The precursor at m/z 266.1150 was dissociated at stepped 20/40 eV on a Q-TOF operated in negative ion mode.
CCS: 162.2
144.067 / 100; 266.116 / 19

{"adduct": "[M-H]-", "neutral_mass": "267.1219", "candidate_formulas": "C12H17N3O4 (+1.4 ppm), C10H22NO5P (-4.8 ppm), C11H22ClNO4 (-5.5 ppm), C11H20F2NO2P (+8.6 ppm); 15 CHNOPSFCl formulas within 10 ppm", "formula": "C12H17N3O4", "fragments": "144.067 C6H10NO3-", "groups": "carboxylic acid, amide, morpholine, pyrazole", "smiles": "CC1CN(C(=O)Cc2cnn(C)c2)CC(C(=O)O)O1", "name": "rac-(2R,6R)-6-methyl-4-[2-(1-methyl-1H-pyrazol-4-yl)acetyl]morpholine-2-carboxylic acid"}
